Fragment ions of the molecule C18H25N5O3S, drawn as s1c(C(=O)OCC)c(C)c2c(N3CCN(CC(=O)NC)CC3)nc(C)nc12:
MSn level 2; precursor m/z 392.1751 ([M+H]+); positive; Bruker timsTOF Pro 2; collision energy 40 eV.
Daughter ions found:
82.0660 4 C5H8N+
207.0229 3
224.0501 5
248.0498 3 C11H10N3O2S+
250.0651 100 C11H12N3O2S+
252.0806 6 C11H14N3O2S+
276.0812 13 C13H14N3O2S+
278.0969 38 C13H16N3O2S+
304.1128 6 C15H18N3O2S+
305.1101 4
333.1393 5 C16H21N4O2S+
392.1772 3 C18H26N5O3S+
CCS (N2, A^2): 196.7
